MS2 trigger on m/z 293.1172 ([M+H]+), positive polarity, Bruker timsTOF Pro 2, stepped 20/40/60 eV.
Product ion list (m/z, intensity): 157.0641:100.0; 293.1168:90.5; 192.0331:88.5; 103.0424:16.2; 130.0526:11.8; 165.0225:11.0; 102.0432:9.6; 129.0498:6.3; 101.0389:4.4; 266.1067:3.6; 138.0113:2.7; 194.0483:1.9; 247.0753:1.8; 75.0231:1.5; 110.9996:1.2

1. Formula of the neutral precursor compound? C14H17ClN4O
2. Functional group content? tertiary amine, benzene ring, aryl chloride
3. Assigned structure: CCOC1CN(Cc2ccc(Cl)cc2-n2cncn2)C1
